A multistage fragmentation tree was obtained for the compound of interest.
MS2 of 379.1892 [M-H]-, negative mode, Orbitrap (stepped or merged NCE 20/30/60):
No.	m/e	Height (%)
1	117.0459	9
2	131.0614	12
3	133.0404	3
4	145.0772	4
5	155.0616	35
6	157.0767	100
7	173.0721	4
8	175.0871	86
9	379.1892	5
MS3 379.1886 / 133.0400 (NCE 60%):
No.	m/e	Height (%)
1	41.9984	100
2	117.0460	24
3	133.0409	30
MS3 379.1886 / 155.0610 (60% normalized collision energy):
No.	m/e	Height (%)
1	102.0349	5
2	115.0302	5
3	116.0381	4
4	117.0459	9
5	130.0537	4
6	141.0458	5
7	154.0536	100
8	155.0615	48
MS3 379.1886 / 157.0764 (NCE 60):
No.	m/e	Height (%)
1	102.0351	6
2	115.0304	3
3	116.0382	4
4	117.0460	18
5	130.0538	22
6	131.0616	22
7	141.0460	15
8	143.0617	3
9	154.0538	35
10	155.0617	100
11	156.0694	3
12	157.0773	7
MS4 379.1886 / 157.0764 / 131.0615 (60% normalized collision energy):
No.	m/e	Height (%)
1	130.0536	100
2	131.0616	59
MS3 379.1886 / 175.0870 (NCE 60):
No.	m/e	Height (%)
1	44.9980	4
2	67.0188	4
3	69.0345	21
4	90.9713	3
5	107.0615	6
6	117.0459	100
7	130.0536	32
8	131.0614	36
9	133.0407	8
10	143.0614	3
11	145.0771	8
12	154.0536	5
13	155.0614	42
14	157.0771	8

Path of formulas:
C20H23N6O2-, minus C13H18N4O gives C7H5N2O-
C20H23N6O2-, minus C10H16N4O2 gives C10H7N2-
C20H23N6O2-, minus C10H14N4O2 gives C10H9N2-, minus C2H2 gives C8H7N2-
C20H23N6O2-, minus C10H12N4O gives C10H11N2O-
Anyone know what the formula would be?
C20H24N6O2
Structure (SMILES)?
C1CCC(NC(=O)Nc2ccccc2N2CCCC2=O)CN1c1ncccn1
